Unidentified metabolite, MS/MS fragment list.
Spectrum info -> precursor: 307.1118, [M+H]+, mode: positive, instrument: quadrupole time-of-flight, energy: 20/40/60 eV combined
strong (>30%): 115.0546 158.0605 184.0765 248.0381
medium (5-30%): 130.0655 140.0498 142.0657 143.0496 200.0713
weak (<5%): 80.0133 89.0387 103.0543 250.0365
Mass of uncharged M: 306.1038
Formula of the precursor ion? C15H19N2O3S+
Product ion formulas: 248.0381 C12H10NO3S+; 184.0765 C12H10NO+; 142.0657 C10H8N+; 140.0498 C10H6N+
Deduce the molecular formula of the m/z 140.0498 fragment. C10H6N+
Neutral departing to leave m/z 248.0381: C3H9N
Top-ranked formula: C15H18N2O3S
Unsaturation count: 8
Which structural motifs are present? amide; sulfonamide; benzene ring
Any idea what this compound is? N-{4-[ethyl(methyl)sulfamoyl]naphthalen-1-yl}acetamide
Any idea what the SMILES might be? CCN(C)S(=O)(=O)c1ccc(NC(C)=O)c2ccccc12
